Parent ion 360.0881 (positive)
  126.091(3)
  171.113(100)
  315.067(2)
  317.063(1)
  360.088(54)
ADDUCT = [M+H]+
FORMULA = C15H19Cl2N3O3
RDBE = 7
SMILES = C1CCC(O)(C(N)=O)CN1C(C)C(=O)Nc1cc(Cl)ccc1Cl
INSTRUMENT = Bruker timsTOF Pro 2
COLLISION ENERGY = 20 eV
CCS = 184.9
